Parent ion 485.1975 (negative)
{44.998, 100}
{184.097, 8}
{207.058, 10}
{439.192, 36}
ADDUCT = [M+HCOO]-
NEUTRAL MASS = 440.1994
CANDIDATE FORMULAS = C22H28N6O2S (-0.3 ppm), C17H29ClN10S (+1.6 ppm), C20H38FO3PS2 (+2.0 ppm), C20H35Cl2FN2O3 (-3.6 ppm), C20H34ClFO7 (+3.6 ppm); 82 CHNOPSFCl formulas within 5 ppm
FORMULA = C22H28N6O2S
FRAGMENTS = 439.192 C22H27N6O2S-
SMILES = CSc1ccc(CNC(=O)Cn2nc3c(N4CC(C)CC(C)C4)nccn3c2=O)cc1
INSTRUMENT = Orbitrap ID-X
COLLISION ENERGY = NCE 20
